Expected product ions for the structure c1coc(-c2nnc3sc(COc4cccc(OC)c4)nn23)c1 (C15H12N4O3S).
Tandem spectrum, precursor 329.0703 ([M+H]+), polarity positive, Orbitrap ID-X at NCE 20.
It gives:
#1 137.060 = 11% "C8H9O2+"
#2 162.055 = 19%
#3 163.063 = 7%
#4 168.023 = 9%
#5 179.015 = 7%
#6 180.023 = 2%
#7 206.026 = 100%
#8 329.071 = 90% "C15H13N4O3S+"
